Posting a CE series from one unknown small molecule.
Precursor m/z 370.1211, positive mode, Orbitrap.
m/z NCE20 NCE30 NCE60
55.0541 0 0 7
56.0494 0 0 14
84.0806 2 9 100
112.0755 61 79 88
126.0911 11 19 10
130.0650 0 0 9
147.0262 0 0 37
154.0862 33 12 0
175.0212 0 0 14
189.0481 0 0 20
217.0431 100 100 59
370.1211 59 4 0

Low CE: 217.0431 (C11H9N2OS+) most intense. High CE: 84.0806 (C5H10N+) most intense.
adduct	[M+H]+
fragments	217.0431 C11H9N2OS+, 189.0481 C10H9N2S+, 154.0862 C8H12NO2+, 126.0911 C7H12NO+, 112.0755 C6H10NO+, 84.0806 C5H10N+, 56.0494 C3H6N+
formula	C19H19N3O3S
smiles	CC(=O)N1CCC(C(=O)Nc2nc(-c3cc4ccccc4o3)cs2)CC1
